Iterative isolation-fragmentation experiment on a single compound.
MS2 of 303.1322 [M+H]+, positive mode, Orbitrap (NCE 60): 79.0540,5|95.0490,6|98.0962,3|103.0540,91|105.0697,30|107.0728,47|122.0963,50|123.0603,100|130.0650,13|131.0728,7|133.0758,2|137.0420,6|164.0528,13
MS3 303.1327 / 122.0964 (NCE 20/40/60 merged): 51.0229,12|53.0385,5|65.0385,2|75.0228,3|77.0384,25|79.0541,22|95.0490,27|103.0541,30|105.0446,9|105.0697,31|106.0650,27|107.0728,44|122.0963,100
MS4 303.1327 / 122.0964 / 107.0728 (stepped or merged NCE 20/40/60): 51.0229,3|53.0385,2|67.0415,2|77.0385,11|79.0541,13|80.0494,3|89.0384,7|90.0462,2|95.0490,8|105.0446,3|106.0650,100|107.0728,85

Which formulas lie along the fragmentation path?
C17H20FN2S+, minus C9H8FNS gives C8H12N+, minus CH3 gives C7H9N+
Formula	C17H19FN2S
Smiles	Cc1ccc(C)c(NC(=S)NCCc2ccc(F)cc2)c1
